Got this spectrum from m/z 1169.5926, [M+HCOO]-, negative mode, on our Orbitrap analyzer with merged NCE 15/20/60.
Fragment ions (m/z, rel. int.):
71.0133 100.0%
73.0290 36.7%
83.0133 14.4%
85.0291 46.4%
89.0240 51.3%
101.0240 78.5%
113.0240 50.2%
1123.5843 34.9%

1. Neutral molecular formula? C54H92O24
2. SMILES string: CC(CCC(OC1OC(COC2OC(CO)C(O)C(O)C2O)C(O)C(O)C1O)C(C)(C)O)C1CCC2(C)C3CC=C4C(CCC(OC5OC(COC6OC(CO)C(O)C(O)C6O)C(O)C(O)C5O)C4(C)C)C3(C)C(O)CC12C
3. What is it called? Mogroside IV-A
4. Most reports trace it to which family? Cucurbitaceae
